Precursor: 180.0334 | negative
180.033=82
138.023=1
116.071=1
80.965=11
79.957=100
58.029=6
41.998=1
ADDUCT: [M-H]-
FORMULA: C5H11NO4S
PRECURSOR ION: C5H10NO4S-
FRAGMENTS: 80.965 HO3S-, 79.957 O3S-, 58.029 C2H4NO-
DIAGNOSTIC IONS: 79.957 = SO3 radical anion
CLASS: Organic sulfonic acids and derivatives / Organosulfonic acids and derivatives
SMILES: CC(=O)NCCCS(=O)(=O)O
NAME: Acamprosate
INSTRUMENT: Orbitrap ID-X
COLLISION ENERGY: stepped or merged NCE 20/45/60
